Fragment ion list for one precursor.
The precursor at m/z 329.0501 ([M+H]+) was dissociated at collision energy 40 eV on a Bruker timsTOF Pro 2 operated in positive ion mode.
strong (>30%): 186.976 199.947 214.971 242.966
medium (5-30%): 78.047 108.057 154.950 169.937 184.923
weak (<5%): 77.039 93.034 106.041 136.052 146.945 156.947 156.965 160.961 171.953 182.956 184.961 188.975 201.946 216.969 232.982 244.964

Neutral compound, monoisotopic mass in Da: 328.0423
Assign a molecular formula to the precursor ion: C13H18BrN2O3+
Product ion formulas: 242.966 C9H8BrO3+; 214.971 C8H8BrO2+; 199.947 C7H5BrO2+
Interpret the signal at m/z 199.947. C7H5BrO2+
Seeing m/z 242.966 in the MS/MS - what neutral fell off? C4H10N2
Diagnostic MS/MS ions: 77.039 = phenyl
Formula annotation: C13H17BrN2O3
Index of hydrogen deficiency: 6
Substructure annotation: amide, methoxy, primary amine, benzene ring, pyrrolidine, aryl bromide
Structure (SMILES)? COc1cc(C(=O)N2CCC(N)C2)cc(OC)c1Br
